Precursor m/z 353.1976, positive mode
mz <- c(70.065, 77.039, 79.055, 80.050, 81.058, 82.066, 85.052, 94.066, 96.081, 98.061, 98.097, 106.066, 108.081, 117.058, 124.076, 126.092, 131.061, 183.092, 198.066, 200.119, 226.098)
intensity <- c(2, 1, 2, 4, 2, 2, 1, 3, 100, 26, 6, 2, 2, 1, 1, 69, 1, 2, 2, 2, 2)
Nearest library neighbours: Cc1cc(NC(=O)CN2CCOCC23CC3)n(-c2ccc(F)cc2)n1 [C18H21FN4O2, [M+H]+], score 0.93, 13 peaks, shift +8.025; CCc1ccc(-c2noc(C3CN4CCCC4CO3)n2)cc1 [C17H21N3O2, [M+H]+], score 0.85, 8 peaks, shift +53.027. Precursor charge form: [M+H]+. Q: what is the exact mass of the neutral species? 352.1899. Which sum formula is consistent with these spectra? C20H24N4O2. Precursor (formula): C20H25N4O2+. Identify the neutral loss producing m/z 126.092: C13H13N3O. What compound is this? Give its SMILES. O=C(CN1CCOCC12CC2)Nc1cc(C2CC2)nn1-c1ccccc1. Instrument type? Bruker timsTOF Pro 2. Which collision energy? 60 eV. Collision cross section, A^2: 186.9.
